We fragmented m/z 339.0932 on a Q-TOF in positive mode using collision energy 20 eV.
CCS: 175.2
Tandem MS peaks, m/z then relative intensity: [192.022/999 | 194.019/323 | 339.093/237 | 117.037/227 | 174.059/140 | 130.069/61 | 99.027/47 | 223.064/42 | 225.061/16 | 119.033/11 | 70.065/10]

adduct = [M+H]+
formula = C16H19ClN2O2S
groups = amide; benzene ring; indole; aryl chloride
smiles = CN(C(=O)c1c(Cl)c2ccccc2n1C)C1CCS(=O)CC1
name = 3-chloro-N,1-dimethyl-N-(1-oxo-1lambda4-thian-4-yl)-1H-indole-2-carboxamide
